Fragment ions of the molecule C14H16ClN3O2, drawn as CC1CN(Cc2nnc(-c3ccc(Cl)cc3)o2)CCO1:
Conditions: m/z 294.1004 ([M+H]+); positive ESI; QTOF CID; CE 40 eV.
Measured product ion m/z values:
strong (>30%): 114.0918
medium (5-30%): 84.0811 96.0811
weak (<5%): 70.0654 99.0684
Collision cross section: 172.5
